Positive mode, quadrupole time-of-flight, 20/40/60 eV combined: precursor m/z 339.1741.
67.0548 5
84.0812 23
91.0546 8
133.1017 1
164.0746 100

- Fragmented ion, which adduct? [M+H]+
- Which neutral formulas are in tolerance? C7H22ClF3N10 (-0.4 ppm), C17H26N2O3S (+1.2 ppm), C14H24F2N2O5 (+4.4 ppm), C14H30N2O3S2 (-8.8 ppm); 42 CHNOPSFCl formulas within 10 ppm
- Give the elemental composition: C17H26N2O3S
- Main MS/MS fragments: 164.0746 C6H14NO2S+; 91.0546 C7H7+; 84.0812 C5H10N+; 67.0548 C5H7+
- Diagnostic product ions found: 91.0546 = benzyl/tropylium
- Structural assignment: CC(NC(=O)NCC1(S(C)(=O)=O)CCC1)C(C)c1ccccc1
